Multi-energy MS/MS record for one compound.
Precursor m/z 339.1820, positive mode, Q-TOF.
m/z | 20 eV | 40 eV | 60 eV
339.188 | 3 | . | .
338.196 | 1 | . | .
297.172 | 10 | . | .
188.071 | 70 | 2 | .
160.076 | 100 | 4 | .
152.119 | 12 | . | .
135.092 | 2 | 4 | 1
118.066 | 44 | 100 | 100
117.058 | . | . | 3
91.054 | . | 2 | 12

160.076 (C10H10NO+) is most intense at low collision energy but is overtaken by 118.066 (C8H8N+) at high collision energy.
{"adduct": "[M+H]+", "formula": "C19H22N4O2", "smiles": "n1cc(C2CCCN2C(=O)C2Cc3ccccc3N2C(C)=O)cn1C"}
